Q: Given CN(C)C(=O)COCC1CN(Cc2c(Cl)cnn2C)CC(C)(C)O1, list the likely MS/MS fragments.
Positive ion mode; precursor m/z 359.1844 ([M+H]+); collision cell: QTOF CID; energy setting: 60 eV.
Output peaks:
67.0416	3 = C4H5N+
84.0811	9 = C5H10N+
86.0601	4 = C4H8NO+
87.0675	3
87.9948	3
101.0032	2
102.0112	2
104.0710	6 = C4H10NO2+
126.0920	4 = C7H12NO+
129.0220	100 = C5H6ClN2+
146.0811	2 = C6H12NO3+
Ion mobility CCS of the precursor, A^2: 178.4
